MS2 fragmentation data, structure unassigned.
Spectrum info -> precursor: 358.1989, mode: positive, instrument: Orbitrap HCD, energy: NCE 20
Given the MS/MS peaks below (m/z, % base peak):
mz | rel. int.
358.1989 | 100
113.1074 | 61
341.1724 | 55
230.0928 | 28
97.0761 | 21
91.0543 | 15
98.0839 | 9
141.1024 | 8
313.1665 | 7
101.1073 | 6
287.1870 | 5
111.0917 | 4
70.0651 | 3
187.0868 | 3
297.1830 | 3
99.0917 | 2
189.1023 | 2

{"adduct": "[M+H]+", "precursor_ion": "C17H24N7O2+", "fragments": "341.1724 C17H21N6O2+, 113.1074 C6H13N2+, 97.0761 C5H9N2+", "formula": "C17H23N7O2", "rdbe": "10", "smiles": "CN1CCN(CC(=O)Nc2c(C(N)=O)nnn2Cc2ccccc2)CC1"}
